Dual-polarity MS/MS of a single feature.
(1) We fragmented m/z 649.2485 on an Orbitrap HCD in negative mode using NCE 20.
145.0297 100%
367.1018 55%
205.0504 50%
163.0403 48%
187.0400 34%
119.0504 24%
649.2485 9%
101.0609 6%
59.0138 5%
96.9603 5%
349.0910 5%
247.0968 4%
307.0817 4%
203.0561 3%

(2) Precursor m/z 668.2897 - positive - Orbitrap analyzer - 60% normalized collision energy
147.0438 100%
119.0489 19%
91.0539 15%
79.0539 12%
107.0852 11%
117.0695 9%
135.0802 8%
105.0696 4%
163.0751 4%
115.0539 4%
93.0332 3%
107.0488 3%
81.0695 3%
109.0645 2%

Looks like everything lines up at 650.2558 from 649.2485 as [M-H]-; 650.2559 from 668.2897 as [M+NH4]+ neutral.
- what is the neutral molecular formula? C32H42O14
- Note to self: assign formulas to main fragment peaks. from the [M+NH4]+ precursor, 147.0438 C9H7O2+, 119.0489 C8H7O+, 107.0852 C8H11+, 91.0539 C7H7+, 79.0539 C6H7+
- Chemical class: Lipids and lipid-like molecules > Prenol lipids > Terpene glycosides
- What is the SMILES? CC(=O)OCC1(O)CCC2C(COC3OC(CO)C(O)C(O)C3OC(=O)C=Cc3ccc(O)cc3)=COC(OC(=O)CC(C)C)C21
